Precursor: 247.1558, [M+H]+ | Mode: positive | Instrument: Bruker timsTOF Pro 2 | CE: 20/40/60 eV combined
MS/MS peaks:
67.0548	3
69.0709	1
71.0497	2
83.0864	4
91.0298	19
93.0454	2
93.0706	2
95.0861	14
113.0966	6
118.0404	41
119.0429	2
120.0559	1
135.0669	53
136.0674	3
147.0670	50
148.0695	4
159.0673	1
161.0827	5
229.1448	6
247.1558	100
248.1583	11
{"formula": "C13H18N4O", "smiles": "CC(CC1CCOC1)Nc1ccc(C#N)c(N)n1", "name": "2-amino-6-{[1-(oxolan-3-yl)propan-2-yl]amino}pyridine-3-carbonitrile"}
